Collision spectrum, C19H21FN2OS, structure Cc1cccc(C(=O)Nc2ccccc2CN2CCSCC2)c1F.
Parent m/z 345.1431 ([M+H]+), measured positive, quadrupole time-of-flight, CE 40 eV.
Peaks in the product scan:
132.045: 100 (C8H6NO+), 137.040: 24 (C8H6FO+), 242.098: 7 (C15H13FNO+)
Ion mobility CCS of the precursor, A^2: 179.9
